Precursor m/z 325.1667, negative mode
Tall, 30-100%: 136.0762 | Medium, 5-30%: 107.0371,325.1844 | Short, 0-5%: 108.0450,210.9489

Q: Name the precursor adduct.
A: [M-H]-
Q: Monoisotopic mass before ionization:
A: 326.1743
Q: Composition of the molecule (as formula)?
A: C18H22N4O2
Q: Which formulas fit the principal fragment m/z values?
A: 136.0762 C8H10NO-
Q: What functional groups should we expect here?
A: urea, benzene ring, pyridine, pyrrolidine
Q: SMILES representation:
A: CCOc1cccc(NC(=O)NC2CCN(c3ccccn3)C2)c1
Q: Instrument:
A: Orbitrap ID-X
Q: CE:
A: NCE 30%
